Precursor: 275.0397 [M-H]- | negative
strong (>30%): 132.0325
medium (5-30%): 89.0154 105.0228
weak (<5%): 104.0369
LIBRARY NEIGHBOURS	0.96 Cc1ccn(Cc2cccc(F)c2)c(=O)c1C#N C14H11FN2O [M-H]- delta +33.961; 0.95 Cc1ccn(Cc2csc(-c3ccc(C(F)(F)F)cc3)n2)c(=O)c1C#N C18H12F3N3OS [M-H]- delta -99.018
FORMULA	C14H10ClFN2O
FRAGMENTS	132.0325 C7H4N2O-; 104.0369 C6H4N2-
SMILES	c1cc(F)cc(Cl)c1Cn1ccc(C)c(C#N)c1=O
INSTRUMENT	Bruker timsTOF Pro 2
COLLISION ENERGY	40 eV
CCS	160.1
